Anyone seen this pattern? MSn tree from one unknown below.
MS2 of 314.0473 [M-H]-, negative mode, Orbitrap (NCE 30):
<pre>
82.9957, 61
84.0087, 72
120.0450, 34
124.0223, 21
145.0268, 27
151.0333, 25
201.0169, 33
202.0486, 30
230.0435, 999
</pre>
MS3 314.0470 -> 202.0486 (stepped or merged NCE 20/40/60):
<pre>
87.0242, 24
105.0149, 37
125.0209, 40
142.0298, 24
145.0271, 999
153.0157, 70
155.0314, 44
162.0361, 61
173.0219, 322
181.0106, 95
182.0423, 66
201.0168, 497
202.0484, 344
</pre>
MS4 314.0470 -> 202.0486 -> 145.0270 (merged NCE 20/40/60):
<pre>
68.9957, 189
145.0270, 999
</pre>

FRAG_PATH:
C14H11F3NO2S- -(C5H4OS)-> C9H7F3NO- -(C2H3NO)-> C7H4F3-
{"formula": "C14H12F3NO2S", "smiles": "O=C(NCC(O)c1cccs1)c1cccc(C(F)(F)F)c1"}
